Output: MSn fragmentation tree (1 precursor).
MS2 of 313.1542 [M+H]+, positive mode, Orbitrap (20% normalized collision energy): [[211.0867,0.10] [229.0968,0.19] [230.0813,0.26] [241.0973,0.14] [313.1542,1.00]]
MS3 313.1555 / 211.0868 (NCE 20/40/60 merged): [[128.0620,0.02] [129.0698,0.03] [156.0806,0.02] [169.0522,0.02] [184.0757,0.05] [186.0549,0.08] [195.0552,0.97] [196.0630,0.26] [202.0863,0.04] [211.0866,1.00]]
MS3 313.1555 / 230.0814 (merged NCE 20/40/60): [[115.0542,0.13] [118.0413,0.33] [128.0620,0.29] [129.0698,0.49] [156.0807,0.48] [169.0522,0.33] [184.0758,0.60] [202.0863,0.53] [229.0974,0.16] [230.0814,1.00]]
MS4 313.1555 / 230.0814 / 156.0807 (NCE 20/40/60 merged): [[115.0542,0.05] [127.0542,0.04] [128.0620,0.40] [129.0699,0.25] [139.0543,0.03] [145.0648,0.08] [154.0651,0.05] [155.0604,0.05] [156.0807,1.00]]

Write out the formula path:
C18H21N2O3+, minus C5H10O2 gives C13H11N2O+
- Composition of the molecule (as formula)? C18H20N2O3
- Inferred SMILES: COc1ccccc1-c1ccc(C(=O)NC2CCOCC2)nc1
